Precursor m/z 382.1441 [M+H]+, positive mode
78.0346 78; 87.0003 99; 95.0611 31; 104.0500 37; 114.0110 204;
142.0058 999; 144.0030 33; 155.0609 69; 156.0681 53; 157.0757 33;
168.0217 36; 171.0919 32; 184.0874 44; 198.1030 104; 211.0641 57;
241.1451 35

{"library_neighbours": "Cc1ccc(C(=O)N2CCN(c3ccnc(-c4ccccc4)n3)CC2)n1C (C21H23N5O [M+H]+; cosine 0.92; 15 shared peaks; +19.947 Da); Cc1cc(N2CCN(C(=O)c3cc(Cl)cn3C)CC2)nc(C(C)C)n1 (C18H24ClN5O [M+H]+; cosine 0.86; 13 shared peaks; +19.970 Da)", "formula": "C20H20ClN5O", "fragments": "198.1030 C12H12N3+, 155.0609 C10H7N2+, 142.0058 C6H5ClNO+, 114.0110 C5H5ClN+, 78.0346 C5H4N+", "smiles": "C(=O)(c1cc(Cl)cn1C)N1CCN(c2ccnc(-c3ccccc3)n2)CC1", "instrument": "Bruker timsTOF Pro 2", "collision_energy": "60 eV", "ccs": "199.2"}
